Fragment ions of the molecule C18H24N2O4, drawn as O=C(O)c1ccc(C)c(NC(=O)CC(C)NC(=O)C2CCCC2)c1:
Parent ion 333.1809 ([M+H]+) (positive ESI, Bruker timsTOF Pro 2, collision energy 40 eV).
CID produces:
    pk 69.034 5.8
    pk 69.071 21.5
    pk 86.061 100.0
    pk 97.065 48.6
    pk 114.092 68.8
    pk 134.061 7.3
    pk 135.044 7.0
    pk 140.108 40.0
    pk 150.055 9.2
    pk 152.071 12.7
    pk 174.091 6.7
    pk 176.071 36.4
    pk 178.050 16.6
    pk 182.118 29.3
    pk 194.082 5.6
    pk 202.087 58.4
Collision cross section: 186.2
